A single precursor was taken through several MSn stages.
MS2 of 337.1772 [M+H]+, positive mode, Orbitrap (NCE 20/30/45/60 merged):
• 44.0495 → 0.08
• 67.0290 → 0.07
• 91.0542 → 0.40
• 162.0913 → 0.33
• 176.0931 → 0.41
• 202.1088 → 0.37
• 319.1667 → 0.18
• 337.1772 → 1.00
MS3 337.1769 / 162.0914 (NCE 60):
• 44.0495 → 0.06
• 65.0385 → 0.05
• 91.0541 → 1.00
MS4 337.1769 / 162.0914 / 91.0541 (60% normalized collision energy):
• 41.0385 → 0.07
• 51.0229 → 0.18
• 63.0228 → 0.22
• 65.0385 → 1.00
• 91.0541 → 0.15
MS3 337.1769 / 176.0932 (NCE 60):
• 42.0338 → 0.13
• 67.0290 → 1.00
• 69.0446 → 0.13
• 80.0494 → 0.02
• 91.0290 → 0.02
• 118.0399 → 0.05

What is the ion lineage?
C18H21N6O+, minus C8H9N5 gives C10H12NO+, minus C3H5NO gives C7H7+
C18H21N6O+, minus C10H11NO gives C8H10N5+
Which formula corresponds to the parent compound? C18H20N6O. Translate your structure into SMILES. Cc1nc(NCCNC(=O)Cc2ccccc2)cc(-n2cccn2)n1.
